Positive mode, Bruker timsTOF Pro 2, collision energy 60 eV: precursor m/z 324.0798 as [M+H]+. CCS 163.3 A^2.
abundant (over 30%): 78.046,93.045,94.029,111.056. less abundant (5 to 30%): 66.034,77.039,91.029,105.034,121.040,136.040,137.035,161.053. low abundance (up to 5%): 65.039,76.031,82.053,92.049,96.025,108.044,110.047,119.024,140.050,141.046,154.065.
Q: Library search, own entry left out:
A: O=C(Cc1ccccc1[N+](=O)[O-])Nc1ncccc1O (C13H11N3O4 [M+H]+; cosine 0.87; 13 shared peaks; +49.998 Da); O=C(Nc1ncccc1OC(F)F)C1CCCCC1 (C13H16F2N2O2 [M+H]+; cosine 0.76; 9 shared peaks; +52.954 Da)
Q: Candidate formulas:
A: C14H11F2N3O4 (+2.4 ppm), C18H14NO3P (+4.3 ppm), C17H10FN3O3 (+5.9 ppm), C7H20ClFN5O2PS (-7.0 ppm), C9H14FN5O5S (+7.9 ppm); 75 CHNOPSFCl formulas within 10 ppm
Q: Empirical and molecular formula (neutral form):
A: C14H11F2N3O4
Q: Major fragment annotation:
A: 111.056 C5H7N2O+; 94.029 C5H4NO+; 93.045 C5H5N2+
Q: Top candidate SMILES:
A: O=C(Cc1ccccc1[N+](=O)[O-])Nc1ncccc1OC(F)F
